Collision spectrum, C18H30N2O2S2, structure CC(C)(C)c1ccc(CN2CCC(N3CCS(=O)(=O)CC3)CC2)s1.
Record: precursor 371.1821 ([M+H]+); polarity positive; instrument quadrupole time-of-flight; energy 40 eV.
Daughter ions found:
119.086 6 C9H11+
123.027 4 C7H7S+
138.050 20 C8H10S+
153.074 100 C9H13S+
